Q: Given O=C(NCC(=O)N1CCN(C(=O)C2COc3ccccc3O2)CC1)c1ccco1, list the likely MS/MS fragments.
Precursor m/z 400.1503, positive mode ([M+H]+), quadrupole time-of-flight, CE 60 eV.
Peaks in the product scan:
95.013 / 100%, 135.045 / 20%, 87.092 / 5%, 107.049 / 5%, 124.040 / 5%, 98.060 / 4%, 77.038 / 2%
CCS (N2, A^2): 181.5
